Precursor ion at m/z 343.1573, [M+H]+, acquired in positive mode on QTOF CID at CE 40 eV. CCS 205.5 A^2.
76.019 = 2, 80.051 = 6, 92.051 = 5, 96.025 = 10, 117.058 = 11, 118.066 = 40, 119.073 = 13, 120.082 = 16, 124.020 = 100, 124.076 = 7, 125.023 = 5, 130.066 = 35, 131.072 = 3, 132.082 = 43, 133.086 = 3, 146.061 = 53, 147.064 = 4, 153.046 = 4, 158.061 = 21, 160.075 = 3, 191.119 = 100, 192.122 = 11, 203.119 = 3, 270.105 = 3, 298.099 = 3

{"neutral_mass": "342.1492", "formula": "C18H19FN4O2", "rdbe": "11", "smiles": "CCN1C(=O)CC(CNC(=O)c2ccncc2F)C1c1cccnc1"}
